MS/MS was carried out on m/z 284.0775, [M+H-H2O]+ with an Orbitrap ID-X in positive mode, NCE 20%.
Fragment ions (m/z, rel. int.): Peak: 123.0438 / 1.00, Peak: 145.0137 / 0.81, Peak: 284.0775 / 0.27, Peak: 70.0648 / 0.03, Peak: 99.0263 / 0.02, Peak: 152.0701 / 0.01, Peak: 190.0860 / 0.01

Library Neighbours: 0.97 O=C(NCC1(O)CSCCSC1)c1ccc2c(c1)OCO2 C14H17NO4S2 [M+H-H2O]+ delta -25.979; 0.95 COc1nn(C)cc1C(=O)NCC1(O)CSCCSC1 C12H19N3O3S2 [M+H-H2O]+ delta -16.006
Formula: C13H19NO3S2
Groups: amide; alcohol; thioether; furan
Smiles: Cc1cc(C(=O)NCC2(O)CSCCSC2)c(C)o1
Name: N-[(6-Hydroxy-1,4-dithiepan-6-yl)methyl]-2,5-dimethylfuran-3-carboxamide
